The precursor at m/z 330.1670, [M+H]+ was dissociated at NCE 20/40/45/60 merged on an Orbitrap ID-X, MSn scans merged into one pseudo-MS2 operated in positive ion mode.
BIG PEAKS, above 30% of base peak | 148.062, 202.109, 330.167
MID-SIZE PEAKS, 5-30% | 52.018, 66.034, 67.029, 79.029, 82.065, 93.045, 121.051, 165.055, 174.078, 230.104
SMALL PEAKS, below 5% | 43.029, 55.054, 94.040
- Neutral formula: C15H19N7O2
- Propose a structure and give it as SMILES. O=C1CN(C(=O)C2CCN(c3ccc4nncn4n3)CC2)CCN1
